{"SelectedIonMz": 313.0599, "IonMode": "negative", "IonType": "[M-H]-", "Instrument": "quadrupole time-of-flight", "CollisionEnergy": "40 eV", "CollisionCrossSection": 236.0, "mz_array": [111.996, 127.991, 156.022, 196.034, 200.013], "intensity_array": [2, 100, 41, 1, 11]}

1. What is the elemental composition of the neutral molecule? C13H15ClN2O5
2. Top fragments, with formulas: 156.022 C7H7ClNO-, 127.991 C5H3ClNO-
3. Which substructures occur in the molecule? carboxylic acid; amide; pyridine; morpholine; aryl chloride
4. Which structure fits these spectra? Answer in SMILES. CCOc1ncc(C(=O)N2CCOCC2C(=O)O)cc1Cl
